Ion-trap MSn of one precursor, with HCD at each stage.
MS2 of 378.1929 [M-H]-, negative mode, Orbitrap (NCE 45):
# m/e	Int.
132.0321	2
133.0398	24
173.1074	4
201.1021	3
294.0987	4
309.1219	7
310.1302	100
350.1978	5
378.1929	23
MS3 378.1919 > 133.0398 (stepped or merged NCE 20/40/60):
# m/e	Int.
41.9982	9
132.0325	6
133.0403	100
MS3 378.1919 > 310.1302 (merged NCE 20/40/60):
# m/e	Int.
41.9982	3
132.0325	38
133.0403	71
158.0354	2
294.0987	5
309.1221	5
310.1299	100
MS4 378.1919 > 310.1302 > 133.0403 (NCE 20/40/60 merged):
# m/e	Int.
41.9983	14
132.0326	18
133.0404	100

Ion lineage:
C21H24N5O2- -(C14H19N3O)-> C7H5N2O-
C21H24N5O2- -(C5H8)-> C16H16N5O2- -(C9H11N3O)-> C7H5N2O-
FORMULA: C21H25N5O2
SMILES: CN(C)c1cc(CNC(=O)c2ccc3c(c2)[nH]c(=O)n3C2CCCC2)ccn1
